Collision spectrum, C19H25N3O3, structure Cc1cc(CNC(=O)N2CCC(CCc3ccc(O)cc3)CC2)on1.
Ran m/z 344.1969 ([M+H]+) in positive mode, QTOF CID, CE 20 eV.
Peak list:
96.0444,27 = C5H6NO+;
107.0497,115 = C7H7O+;
133.0651,95 = C9H9O+;
139.0509,38 = C6H7N2O2+;
147.0802,60 = C10H11O+;
187.1117,122 = C13H15O+;
189.1278,139 = C13H17O+;
206.1544,394 = C13H20NO+;
232.1336,664 = C14H18NO2+;
249.1597,55 = C14H21N2O2+;
344.1976,1000 = C19H26N3O3+
Ion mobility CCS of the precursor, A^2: 191.4
